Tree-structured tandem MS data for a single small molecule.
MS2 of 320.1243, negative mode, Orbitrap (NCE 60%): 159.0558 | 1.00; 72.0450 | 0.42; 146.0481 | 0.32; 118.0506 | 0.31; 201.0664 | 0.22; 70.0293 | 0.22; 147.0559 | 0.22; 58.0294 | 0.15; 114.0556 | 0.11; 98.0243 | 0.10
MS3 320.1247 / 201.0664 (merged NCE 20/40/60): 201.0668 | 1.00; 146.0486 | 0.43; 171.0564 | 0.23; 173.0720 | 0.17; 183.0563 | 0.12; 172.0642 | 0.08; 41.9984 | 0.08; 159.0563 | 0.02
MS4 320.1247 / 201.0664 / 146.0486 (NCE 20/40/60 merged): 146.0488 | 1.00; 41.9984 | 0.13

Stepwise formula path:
C15H18N3O5-, minus C4H9NO3 gives C11H9N2O2-, minus C3H3O gives C8H6N2O-
Adduct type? [M-H]-
What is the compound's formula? C15H19N3O5
Report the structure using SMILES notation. CC(O)(CNC(=O)CCCc1ccc2[nH]c(=O)[nH]c2c1)C(=O)O
